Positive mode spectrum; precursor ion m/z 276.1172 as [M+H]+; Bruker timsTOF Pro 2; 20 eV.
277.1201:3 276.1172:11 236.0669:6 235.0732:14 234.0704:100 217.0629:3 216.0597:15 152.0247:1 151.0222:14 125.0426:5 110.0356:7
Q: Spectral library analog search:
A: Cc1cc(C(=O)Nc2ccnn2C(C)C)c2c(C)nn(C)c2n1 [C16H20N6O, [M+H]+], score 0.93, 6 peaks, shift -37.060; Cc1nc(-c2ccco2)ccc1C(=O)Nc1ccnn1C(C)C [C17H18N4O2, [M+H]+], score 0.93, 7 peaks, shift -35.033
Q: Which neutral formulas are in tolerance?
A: C9H20F2NO4P (+0.4 ppm), C8H16F3N3O4 (+2.3 ppm), C14H17N3OS (+2.5 ppm); 26 CHNOPSFCl formulas within 10 ppm
Q: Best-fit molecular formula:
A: C14H17N3OS
Q: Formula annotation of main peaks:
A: 234.0704 C11H12N3OS+; 216.0597 C11H10N3S+; 151.0222 C8H7OS+
Q: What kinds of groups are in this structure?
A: amide, thioether, benzene ring, pyrazole
Q: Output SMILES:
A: CSc1ccc(C(=O)Nc2ccnn2C(C)C)cc1
